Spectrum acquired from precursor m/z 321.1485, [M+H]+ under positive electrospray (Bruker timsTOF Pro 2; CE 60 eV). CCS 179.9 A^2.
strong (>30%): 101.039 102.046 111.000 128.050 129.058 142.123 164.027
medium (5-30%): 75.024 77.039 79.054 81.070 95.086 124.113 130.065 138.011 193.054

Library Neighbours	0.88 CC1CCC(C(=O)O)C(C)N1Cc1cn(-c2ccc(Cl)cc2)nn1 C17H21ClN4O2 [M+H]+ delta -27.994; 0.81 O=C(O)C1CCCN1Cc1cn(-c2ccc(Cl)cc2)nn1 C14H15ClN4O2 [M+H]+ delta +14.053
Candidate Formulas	C12H22FN4O3P (-0.4 ppm), C16H21ClN4O (+2.6 ppm), C9H23F2N4O4P (-4.0 ppm); 44 CHNOPSFCl formulas within 10 ppm
Formula	C16H21ClN4O
Groups	alcohol, tertiary amine, benzene ring, piperidine, aryl chloride
Smiles	OCCC1CCCN(Cc2cn(-c3ccc(Cl)cc3)nn2)C1
